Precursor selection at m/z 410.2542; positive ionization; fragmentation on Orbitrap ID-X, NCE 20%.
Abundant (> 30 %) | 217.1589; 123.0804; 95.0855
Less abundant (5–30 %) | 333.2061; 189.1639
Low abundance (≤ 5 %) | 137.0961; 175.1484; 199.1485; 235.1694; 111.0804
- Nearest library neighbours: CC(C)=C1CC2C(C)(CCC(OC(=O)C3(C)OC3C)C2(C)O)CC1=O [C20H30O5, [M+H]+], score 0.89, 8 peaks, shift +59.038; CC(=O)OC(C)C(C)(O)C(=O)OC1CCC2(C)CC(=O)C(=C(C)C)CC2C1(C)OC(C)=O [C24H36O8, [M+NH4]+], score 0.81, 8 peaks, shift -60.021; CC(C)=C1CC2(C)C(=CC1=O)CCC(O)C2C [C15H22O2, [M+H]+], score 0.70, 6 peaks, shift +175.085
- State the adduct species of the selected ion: [M+NH4]+
- Which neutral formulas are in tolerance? C22H32O6 (+1.2 ppm), C16H25FN10O (+1.8 ppm), C16H33N4O5P (+3.9 ppm), C20H37FO2S2 (-3.9 ppm); 29 CHNOPSFCl formulas within 5 ppm
- Based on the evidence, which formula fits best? C22H32O6
- What's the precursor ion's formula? C22H36NO6+
- Main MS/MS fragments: 333.2061 C20H29O4+, 217.1589 C15H21O+, 189.1639 C14H21+, 123.0804 C8H11O+, 95.0855 C7H11+
- Index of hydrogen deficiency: 7
- What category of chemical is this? Prenol lipids / Sesquiterpenoids
- What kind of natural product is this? Terpenoids > Sesquiterpenoids
- Predicted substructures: ester; ketone; epoxide
- SMILES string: CC(=O)OC1(C)C(OC(=O)C2(C)OC2C)CCC2(C)CC(=O)C(=C(C)C)CC21
- Source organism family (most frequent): Asteraceae
